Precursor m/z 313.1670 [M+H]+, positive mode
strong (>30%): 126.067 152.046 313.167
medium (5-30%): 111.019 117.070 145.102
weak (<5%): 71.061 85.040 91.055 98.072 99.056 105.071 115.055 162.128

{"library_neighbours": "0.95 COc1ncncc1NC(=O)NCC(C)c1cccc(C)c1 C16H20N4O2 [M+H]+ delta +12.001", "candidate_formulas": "C14H21FN4O3 (-0.1 ppm), C17H20N4O2 (+3.5 ppm), C12H26FN2O4P (-5.4 ppm), C14H24N4O2S (-7.3 ppm), C14H26F2O3S (+8.5 ppm); 31 CHNOPSFCl formulas within 10 ppm", "formula": "C17H20N4O2", "fragments": "152.046 C6H6N3O2+; 145.102 C11H13+; 126.067 C5H8N3O+", "smiles": "COc1ncncc1NC(=O)NCC1(c2ccccc2C)CC1", "instrument": "Bruker timsTOF Pro 2", "collision_energy": "20/40/60 eV combined", "ccs": "175.0"}
